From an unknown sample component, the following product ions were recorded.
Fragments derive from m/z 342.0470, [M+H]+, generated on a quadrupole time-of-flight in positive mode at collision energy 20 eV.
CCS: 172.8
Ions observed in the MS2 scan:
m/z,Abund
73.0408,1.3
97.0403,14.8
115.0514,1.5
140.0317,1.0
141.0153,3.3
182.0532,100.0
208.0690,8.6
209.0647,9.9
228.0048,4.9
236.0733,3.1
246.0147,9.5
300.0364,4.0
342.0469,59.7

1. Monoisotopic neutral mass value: 341.0394
2. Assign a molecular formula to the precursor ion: C12H10F2N5O3S+
3. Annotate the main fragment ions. 300.0364 C10H8F2N5O2S+, 246.0147 C8H6F2N3O2S+, 228.0048 C8H4F2N3OS+, 182.0532 C8H6F2N3+
4. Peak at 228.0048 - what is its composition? C8H4F2N3OS+
5. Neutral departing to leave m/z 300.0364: C2H2O
6. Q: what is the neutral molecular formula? C12H9F2N5O3S
7. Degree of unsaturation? 10
8. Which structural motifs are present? benzene ring; aryl fluoride
9. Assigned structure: Cc1nc(CS(=O)(=O)c2nc(-c3cc(F)cc(F)c3)n[nH]2)no1
10. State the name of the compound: 3-({[3-(3,5-difluorophenyl)-1H-1,2,4-triazol-5-yl]sulfonyl}methyl)-5-methyl-1,2,4-oxadiazole
